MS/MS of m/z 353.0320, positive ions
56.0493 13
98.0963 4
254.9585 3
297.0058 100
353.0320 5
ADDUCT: [M+H]+
FORMULA: C15H17BrN2OS
FRAGMENTS: 297.0058 C12H14BrN2S+, 98.0963 C6H12N+, 56.0493 C3H6N+
SMILES: CCCN(C(=O)CC)c1nc(-c2cccc(Br)c2)cs1
INSTRUMENT: Orbitrap ID-X
COLLISION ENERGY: NCE 30%
